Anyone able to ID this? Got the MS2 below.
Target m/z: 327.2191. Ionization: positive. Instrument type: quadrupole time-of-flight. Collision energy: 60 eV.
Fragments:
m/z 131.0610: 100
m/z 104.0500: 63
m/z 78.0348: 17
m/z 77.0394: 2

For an [M+H]+ ion, the uncharged species has mass 327.2191 - 1.0073 = 326.2118 Da.
Mass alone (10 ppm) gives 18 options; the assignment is C19H26N4O, error +3.6 ppm, RDBE 9.
Assign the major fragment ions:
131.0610 C8H7N2+, loss of C11H20N2O
104.0500 C7H6N+, loss of C12H21N3O
78.0348 C5H4N+, loss of C14H23N3O
Suggested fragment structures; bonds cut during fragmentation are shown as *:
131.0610 *Cc1cnn2ccccc12
What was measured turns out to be O=C(C1CCC(NCc2cnn3ccccc23)C1)N1CCCCC1, i.e. C19H26N4O.
